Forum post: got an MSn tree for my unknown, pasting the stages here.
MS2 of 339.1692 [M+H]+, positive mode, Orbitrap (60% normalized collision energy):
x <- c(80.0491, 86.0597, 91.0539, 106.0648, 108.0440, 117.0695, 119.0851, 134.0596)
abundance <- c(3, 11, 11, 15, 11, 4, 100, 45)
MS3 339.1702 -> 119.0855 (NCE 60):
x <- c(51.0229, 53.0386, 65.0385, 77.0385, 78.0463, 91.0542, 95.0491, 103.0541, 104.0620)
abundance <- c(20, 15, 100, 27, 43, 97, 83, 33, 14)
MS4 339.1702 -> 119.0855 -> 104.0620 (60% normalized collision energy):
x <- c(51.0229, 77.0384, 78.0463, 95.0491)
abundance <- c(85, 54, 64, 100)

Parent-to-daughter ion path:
C20H23N2O3+ -(C11H12N2O3)-> C9H11+ -(CH3)-> C8H8+
FORMULA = C20H22N2O3
SMILES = CNC(=O)C1CN(C(=O)Cc2cc(C)ccc2C)c2ccccc2O1
